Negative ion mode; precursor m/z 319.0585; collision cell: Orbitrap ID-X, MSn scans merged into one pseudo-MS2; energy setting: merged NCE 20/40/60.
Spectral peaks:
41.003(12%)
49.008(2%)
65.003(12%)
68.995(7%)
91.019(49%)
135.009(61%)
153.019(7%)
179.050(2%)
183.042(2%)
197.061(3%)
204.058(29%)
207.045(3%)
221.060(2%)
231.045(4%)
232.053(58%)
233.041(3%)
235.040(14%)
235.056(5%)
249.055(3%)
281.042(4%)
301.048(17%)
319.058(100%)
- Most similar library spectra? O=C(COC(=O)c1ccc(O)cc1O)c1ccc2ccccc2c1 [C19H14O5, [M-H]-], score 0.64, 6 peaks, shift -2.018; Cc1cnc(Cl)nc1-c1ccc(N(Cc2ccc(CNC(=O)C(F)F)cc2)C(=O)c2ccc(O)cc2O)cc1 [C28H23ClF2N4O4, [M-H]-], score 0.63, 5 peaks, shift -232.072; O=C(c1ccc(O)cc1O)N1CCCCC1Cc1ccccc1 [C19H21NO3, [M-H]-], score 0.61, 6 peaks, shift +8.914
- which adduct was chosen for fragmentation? [M-H]-
- So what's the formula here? C17H11F3O3
- What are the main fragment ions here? 301.048 C17H8F3O2-, 232.053 C16H8O2-, 204.058 C15H8O-
- Degrees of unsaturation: 11
- Best-matching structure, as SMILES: c12cc(O)ccc1c(=O)c(-c1ccccc1C)c(C(F)(F)F)o2
